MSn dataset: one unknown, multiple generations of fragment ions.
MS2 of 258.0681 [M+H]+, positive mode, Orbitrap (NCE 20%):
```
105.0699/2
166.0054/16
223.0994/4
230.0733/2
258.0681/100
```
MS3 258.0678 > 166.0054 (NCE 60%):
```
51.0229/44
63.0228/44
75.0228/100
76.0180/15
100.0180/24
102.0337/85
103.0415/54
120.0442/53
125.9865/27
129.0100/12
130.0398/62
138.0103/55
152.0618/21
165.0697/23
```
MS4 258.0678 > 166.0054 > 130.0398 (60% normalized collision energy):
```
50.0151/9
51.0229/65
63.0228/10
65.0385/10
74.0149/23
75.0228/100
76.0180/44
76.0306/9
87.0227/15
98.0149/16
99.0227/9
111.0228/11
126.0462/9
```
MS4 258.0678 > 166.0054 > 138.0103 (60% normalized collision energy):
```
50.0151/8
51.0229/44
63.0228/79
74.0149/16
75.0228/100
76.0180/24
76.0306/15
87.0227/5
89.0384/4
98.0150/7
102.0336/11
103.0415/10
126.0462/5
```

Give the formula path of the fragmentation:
C15H13ClNO+ -(C7H8)-> C8H5ClNO+ -(CO)-> C7H5ClN+
FORMULA	C15H12ClNO
SMILES	Cc1ccc(C2=Nc3ccc(Cl)cc3OC2)cc1
